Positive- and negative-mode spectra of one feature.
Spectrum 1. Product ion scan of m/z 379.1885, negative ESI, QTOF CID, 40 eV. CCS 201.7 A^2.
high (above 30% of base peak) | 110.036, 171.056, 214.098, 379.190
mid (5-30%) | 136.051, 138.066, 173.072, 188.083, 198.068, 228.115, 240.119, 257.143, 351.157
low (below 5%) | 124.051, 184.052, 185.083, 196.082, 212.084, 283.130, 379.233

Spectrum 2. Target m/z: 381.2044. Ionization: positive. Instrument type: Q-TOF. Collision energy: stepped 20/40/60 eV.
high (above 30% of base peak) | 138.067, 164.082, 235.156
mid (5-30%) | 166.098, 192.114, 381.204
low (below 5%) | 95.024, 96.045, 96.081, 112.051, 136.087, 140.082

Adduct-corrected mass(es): 380.1958 from 379.1885 as [M-H]-; 380.1971 from 381.2044 as [M+H]+.
Molecular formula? C20H24N6O2. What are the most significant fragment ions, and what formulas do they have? from the [M-H]- precursor, 214.098 C12H12N3O-, 171.056 C10H7N2O-, 138.066 C6H8N3O-, 136.051 C6H6N3O-, 110.036 C4H4N3O-. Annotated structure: CCOc1ccnc(N2CCN(C(C)c3nc4ccccc4c(=O)[nH]3)CC2)n1.
